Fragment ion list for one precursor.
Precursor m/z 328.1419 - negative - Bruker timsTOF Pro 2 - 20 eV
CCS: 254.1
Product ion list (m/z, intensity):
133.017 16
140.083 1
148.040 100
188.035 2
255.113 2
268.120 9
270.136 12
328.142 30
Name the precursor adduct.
[M-H]-
If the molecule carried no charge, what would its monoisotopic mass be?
329.1488
What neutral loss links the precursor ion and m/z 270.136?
C2H2O2
Molecular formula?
C16H19N5O3
Structure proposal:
COc1cc(C#N)ccc1OCC(=O)Nc1nc(C(C)C)nn1C
Common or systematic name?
2-(4-cyano-2-methoxyphenoxy)-N-[1-methyl-3-(propan-2-yl)-1H-1,2,4-triazol-5-yl]acetamide
